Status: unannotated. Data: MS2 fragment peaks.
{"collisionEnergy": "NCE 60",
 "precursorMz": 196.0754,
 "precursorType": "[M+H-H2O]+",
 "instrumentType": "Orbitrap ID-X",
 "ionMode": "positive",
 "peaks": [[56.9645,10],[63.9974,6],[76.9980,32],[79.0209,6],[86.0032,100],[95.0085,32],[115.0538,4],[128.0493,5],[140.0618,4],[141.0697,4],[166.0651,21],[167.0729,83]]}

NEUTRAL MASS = 213.0790
PRECURSOR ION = C13H10NO+
FORMULA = C13H11NO2
SMILES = O=C(O)C1(c2nccc3ccccc23)CC1
